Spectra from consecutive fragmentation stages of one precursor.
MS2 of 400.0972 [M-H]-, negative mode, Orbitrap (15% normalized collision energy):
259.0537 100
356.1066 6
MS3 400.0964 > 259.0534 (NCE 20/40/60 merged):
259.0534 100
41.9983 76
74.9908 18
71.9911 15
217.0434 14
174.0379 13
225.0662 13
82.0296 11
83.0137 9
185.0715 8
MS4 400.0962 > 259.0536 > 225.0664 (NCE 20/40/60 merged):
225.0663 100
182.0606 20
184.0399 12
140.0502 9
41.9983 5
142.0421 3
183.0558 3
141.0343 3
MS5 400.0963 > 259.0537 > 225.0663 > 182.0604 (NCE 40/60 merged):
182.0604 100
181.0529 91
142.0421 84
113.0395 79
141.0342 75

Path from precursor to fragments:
C19H18N3O5S- -(C6H7NO3)-> C13H11N2O2S- -(H2S)-> C13H9N2O2- -(CHNO)-> C12H8NO-
Determine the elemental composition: C19H19N3O5S
Exam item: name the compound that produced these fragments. oxacillin
Compound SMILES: Cc1onc(-c2ccccc2)c1C(=O)NC1C(=O)N2C1SC(C)(C)C2C(=O)O
